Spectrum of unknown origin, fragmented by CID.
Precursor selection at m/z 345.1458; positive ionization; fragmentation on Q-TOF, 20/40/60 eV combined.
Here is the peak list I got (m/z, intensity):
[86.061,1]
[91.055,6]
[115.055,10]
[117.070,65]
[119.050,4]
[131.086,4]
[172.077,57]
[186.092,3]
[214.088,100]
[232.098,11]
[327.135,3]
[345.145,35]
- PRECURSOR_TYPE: [M+H]+
- Monoisotopic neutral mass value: 344.1372
- Which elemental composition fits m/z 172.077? C11H10NO+
- Which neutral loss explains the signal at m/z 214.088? C5H9NO3
- Neutral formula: C18H20N2O5
- Double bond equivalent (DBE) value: 10
- Propose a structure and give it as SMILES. Cc1ccc(-c2cnc(CCC(=O)N3CCOCC3C(=O)O)o2)cc1
